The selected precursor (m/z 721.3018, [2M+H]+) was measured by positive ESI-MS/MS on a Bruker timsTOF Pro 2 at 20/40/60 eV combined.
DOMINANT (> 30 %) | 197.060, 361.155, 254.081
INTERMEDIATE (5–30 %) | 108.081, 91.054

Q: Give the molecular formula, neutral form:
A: C22H20N2O3
Q: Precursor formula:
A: C44H41N4O6+
Q: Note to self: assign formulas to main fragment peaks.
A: 361.155 C22H21N2O3+; 254.081 C15H12NO3+; 197.060 C13H9O2+
Q: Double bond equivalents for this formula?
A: 14
Q: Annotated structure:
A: O=C(CNC(=O)c1ccc(Oc2ccccc2)cc1)NCc1ccccc1
